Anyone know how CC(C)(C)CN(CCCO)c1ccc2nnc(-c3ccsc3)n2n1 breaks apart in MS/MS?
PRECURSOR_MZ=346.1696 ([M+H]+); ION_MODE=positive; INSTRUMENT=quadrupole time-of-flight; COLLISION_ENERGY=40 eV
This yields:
SMALL [0-5%]:
203.040 [C9H7N4S+]
MEDIUM [5-30%]:
100.113 [C6H14N+],203.027,204.023,231.035,346.171 [C17H24N5OS+]
LARGE [30-100%]:
128.144 [C8H18N+],219.035,259.065 [C12H11N4OS+]
Collision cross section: 175.8
